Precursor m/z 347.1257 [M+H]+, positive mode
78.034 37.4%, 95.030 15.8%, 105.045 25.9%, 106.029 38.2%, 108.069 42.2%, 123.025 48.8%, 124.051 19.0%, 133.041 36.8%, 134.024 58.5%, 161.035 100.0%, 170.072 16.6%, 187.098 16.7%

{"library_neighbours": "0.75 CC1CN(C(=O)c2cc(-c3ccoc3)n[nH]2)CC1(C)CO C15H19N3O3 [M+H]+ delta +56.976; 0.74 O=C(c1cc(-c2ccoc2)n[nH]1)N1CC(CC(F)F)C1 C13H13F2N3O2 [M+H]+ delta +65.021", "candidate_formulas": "C9H23ClN6O4S (-1.7 ppm), C18H14N6O2 (+1.7 ppm), C13H24ClFO7 (-3.0 ppm), C15H20F2N2O3S (+6.2 ppm); 89 CHNOPSFCl formulas within 10 ppm", "formula": "C18H14N6O2", "precursor_ion": "C18H15N6O2+", "groups": "amide, aniline nitrogen, benzene ring, furan, pyrazole, pyrimidine", "smiles": "O=C(Nc1ccc(Nc2ncccn2)cc1)c1cn[nH]c1-c1ccco1", "instrument": "Bruker timsTOF Pro 2", "collision_energy": "60 eV", "ccs": "190.6"}
